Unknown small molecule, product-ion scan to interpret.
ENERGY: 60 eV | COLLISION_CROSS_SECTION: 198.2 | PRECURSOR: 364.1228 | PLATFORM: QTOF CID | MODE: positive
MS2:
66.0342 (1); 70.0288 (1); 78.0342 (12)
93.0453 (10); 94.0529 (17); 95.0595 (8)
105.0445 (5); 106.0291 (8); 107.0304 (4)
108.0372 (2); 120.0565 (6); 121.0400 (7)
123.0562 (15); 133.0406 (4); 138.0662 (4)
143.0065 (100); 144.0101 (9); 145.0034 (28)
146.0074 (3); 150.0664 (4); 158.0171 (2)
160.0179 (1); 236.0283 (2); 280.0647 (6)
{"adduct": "[M+H]+", "neutral_mass": "363.1150", "fragments": "143.0065 C7H5ClF+, 94.0529 C5H6N2+, 78.0342 C5H4N+", "formula": "C18H19ClFN3O2", "groups": "amide; benzene ring; pyridine; aryl fluoride; aryl chloride", "smiles": "C(NC(=O)c1ccc(NC(=O)C(C)(C)C)nc1)c1ccc(Cl)cc1F"}
